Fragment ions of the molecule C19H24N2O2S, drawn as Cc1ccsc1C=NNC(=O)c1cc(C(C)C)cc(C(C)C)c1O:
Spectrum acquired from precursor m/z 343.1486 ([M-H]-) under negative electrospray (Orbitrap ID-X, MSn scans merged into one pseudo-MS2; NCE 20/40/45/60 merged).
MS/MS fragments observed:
41.998 | 12; 176.120 | 20; 177.128 | 100; 186.092 | 12; 187.100 | 8; 202.124 | 47;
220.134 | 89; 343.148 | 46
